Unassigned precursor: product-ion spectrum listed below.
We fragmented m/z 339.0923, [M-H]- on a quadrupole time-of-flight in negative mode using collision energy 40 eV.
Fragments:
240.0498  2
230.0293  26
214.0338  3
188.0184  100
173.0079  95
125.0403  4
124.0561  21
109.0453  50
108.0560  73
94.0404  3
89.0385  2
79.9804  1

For [M-H]- the neutral molecule weighs 339.0923 + 1.0073 = 340.0996.
87 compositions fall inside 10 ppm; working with C14H17FN4O3S (-2.8 ppm; RDBE 8).
Fragments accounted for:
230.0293 C9H9FNO3S-, loss of C5H7N3
188.0184 C7H7FNO2S-, loss of C7H9N3O
173.0079 C7H6FO2S-, loss of C7H10N4O
109.0453 C7H6F-, loss of C7H10N4O3S
108.0560 C5H6N3-, loss of C9H10FNO3S
Explained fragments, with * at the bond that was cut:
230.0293 *OC(*)CNS(=O)(=O)c1ccc(C)c(F)c1
188.0184 *NS(=O)(=O)c1ccc(C)c(F)c1
173.0079 *S(=O)(=O)c1ccc(C)c(F)c1
109.0453 *c1ccc(C)c(F)c1
Our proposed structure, Cc1ccc(S(=O)(=O)NCC2CCC(c3ncn[nH]3)O2)cc1F, matches the formula C14H17FN4O3S.
